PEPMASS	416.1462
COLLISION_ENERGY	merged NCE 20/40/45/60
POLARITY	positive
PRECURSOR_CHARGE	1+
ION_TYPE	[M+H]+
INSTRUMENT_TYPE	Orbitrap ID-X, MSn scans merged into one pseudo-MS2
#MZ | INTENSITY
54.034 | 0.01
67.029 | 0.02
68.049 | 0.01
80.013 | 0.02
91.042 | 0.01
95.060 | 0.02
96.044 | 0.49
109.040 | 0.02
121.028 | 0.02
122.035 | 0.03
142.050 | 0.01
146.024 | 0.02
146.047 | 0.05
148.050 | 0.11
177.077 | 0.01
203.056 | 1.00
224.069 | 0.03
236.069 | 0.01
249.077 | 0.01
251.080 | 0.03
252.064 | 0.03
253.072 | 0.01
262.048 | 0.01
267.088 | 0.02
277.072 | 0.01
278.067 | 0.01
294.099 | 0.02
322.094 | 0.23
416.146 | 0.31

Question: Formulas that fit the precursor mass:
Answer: C21H17N7O3 (-0.9 ppm), C29H18FNO (+4.0 ppm), C26H22FNOS (-4.1 ppm); 81 CHNOPSFCl formulas within 5 ppm
Question: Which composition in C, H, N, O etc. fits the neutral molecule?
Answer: C21H17N7O3
Question: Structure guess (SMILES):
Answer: Cc1c(C(=O)Nc2cccc(C(=O)Nc3ccncc3)c2)cnn1-c1ccc(=O)[nH]n1
